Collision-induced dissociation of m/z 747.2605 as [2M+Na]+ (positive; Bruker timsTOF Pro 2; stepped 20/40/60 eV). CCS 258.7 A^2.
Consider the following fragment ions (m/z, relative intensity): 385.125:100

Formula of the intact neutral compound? C18H17F3N4O
Fragment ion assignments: 385.125 C18H17F3N4NaO+
